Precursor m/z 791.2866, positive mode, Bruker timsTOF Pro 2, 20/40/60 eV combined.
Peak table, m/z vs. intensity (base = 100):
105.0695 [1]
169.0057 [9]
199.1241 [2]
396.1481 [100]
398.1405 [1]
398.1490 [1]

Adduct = [2M+H]+
Formula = C22H22ClN3O2
Groups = amide, methoxy, benzene ring, imidazole, aryl chloride
Smiles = COc1ccc(C(=O)N2CCc3c(ncn3CCc3ccccc3)C2)cc1Cl
Name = 5-(3-chloro-4-methoxybenzoyl)-1-(2-phenylethyl)-1H,4H,5H,6H,7H-imidazo[4,5-c]pyridine
